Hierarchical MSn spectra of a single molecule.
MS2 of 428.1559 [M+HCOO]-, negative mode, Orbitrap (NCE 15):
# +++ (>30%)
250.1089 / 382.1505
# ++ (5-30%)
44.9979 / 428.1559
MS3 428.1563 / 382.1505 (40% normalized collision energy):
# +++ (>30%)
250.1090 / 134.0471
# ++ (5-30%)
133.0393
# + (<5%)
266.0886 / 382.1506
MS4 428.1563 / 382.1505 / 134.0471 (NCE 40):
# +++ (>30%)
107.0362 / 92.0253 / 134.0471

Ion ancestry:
C20H22N5O6-, minus CH2O2 gives C19H20N5O4-, minus C14H16O4 gives C5H4N5-
1. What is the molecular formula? C19H21N5O4
2. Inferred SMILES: OCC1OC(n2cnc3c(NC4CCc5ccccc54)ncnc32)C(O)C1O
